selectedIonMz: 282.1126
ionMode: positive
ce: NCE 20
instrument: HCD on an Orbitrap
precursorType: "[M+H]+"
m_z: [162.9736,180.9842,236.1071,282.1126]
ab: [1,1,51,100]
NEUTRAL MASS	281.1052
PRECURSOR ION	C17H16NO3+
FRAGMENTS	236.1071 C16H14NO+
NEUTRAL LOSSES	CH2O2 (formic acid (or H2O + CO)) to 236.1071
FORMULA	C17H15NO3
RDBE	11
CLASS	Phenylpropanoic acids
GROUPS	carboxylic acid; lactam; benzene ring
NAME	indoprofen
SMILES	C(=O)(O)C(C)c1ccc(N2Cc3ccccc3C2=O)cc1
